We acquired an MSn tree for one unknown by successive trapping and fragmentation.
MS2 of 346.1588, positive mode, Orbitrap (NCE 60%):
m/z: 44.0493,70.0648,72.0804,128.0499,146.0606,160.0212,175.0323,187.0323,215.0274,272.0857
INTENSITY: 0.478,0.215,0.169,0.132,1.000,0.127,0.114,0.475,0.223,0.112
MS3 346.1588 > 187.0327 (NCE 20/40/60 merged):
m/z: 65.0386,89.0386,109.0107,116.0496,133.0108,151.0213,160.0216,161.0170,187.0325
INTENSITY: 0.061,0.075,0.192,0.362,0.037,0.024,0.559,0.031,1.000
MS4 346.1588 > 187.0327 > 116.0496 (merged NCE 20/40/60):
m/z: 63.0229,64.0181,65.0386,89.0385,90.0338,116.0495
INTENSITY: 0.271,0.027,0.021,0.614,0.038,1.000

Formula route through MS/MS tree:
C18H24N3O2S+ -(C8H17NO2)-> C10H7N2S+
1. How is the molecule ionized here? [M+H]+
2. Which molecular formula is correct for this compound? C18H23N3O2S
3. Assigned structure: CCCCOCCCN1CC(=O)C(c2nc3ccccc3s2)=C1N
4. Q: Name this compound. (Chimeric precursor selection)
